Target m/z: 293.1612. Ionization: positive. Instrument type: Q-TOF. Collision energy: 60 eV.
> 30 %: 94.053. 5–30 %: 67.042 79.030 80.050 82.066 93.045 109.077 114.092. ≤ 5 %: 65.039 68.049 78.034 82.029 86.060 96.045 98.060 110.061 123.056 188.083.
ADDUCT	[M+H]+
NEUTRAL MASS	292.1535
PRECURSOR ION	C14H21N4O3+
FRAGMENTS	114.092 C6H12NO+; 94.053 C5H6N2+; 82.066 C5H8N+; 80.050 C5H6N+; 79.030 C4H3N2+
FORMULA	C14H20N4O3
RDBE	7
GROUPS	amide; methoxy; pyrrolidine
NAME	2-(methoxymethyl)-N-methyl-1-(6-methylpyridazine-4-carbonyl)pyrrolidine-2-carboxamide
SMILES	CNC(=O)C1(COC)CCCN1C(=O)c1cnnc(C)c1
